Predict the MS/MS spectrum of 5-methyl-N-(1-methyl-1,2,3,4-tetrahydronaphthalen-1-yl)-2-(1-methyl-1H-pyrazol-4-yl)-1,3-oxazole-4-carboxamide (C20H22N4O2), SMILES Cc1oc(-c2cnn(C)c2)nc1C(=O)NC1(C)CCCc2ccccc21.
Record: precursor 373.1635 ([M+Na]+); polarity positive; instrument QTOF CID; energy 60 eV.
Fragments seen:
30.0220 7% | 105.0700 6% | 117.0659 65% | 145.1015 100% | 229.1380 5%
